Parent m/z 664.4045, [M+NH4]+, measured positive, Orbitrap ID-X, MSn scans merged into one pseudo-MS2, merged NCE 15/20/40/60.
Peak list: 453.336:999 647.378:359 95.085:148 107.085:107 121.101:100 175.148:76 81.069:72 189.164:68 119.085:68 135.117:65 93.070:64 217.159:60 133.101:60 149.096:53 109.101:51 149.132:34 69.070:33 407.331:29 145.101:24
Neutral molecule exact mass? 646.3717. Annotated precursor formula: C36H58NO10+. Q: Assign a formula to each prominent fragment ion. 647.378 C36H55O10+, 453.336 C30H45O3+, 95.085 C7H11+. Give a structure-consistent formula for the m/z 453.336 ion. C30H45O3+. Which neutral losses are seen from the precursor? H3N (ammonia from the adduct) to 647.378. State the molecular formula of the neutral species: C36H54O10. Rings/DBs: 10. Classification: Lipids and lipid-like molecules > Prenol lipids. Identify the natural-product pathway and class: Terpenoids / Triterpenoids / Oleanane triterpenoids. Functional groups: carboxylic acid, ketone, alcohol, glycoside. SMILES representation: CC1(C(=O)O)CCC2(C)CCC3(C)C(=CC(=O)C4C5(C)CCC(OC6OC(C(=O)O)C(O)C(O)C6O)C(C)(C)C5CCC43C)C2C1. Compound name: Monoglucuronylglycyrrhetinic acid.
